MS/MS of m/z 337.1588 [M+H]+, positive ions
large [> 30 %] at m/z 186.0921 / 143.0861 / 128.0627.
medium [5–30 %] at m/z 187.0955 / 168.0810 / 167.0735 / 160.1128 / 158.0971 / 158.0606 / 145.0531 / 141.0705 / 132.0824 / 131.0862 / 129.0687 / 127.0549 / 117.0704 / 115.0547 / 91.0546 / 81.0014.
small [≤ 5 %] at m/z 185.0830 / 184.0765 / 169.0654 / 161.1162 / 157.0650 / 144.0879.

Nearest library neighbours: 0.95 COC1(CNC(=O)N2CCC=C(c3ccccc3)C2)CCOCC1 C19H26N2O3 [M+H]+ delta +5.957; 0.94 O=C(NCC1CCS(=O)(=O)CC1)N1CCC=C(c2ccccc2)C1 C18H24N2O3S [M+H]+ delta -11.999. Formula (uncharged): C17H24N2O3S. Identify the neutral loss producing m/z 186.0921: C5H13NO2S. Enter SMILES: CC(CCS(C)(=O)=O)NC(=O)N1CCC=C(c2ccccc2)C1. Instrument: Bruker timsTOF Pro 2. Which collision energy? 40 eV. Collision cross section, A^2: 183.6.
